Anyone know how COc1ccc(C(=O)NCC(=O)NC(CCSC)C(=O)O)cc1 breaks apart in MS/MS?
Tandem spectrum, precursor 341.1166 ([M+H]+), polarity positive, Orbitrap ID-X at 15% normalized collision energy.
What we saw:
**DOMINANT, 30-100%** 135.0442 192.0656
**INTERMEDIATE, 5-30%** 150.0584
**MINOR, 0-5%** 104.0529 161.0744 164.0708
